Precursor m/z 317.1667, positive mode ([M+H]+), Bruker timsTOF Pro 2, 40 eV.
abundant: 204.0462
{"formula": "C18H21FN2O2", "fragments": "204.0462 C11H7FNO2+", "smiles": "Cc1cc(F)cc2c(=O)c(C(=O)N3CC(C)(C)C3(C)C)c[nH]c12"}
